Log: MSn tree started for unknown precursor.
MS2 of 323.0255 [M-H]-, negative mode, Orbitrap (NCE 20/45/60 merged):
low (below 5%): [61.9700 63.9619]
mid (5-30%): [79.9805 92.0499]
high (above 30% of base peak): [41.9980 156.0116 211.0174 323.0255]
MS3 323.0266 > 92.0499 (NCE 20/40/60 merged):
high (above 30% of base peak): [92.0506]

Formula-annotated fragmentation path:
C14H12ClN2O3S- -(C8H6ClNO3S)-> C6H6N-
Formula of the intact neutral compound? C14H13ClN2O3S
Can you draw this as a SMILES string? NS(=O)(=O)c1ccc(CNC(=O)c2ccccc2Cl)cc1
